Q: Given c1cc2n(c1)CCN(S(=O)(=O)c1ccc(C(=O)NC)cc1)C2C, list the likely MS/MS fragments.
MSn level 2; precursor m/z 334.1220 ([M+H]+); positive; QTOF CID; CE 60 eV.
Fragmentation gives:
75.0233;25
77.0382;12
78.0337;15
80.0501;34
94.0654;91
103.0181;100
106.0651;47
109.0262;8
121.0760;72
134.0617;10
135.0913;30
152.0693;8
CCS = 178.2
